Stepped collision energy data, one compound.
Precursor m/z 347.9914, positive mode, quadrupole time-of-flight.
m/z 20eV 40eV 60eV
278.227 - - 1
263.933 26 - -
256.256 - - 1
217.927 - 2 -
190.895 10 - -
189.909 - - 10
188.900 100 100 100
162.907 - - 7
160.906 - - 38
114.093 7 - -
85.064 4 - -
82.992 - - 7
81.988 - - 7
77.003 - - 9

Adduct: [M+H]+
Formula: C12H14BrNO4S
Name: 2-[1-(3-bromothiophen-2-yl)-N-(oxan-4-yl)formamido]acetic acid
Smiles: O=C(O)CN(C(=O)c1sccc1Br)C1CCOCC1
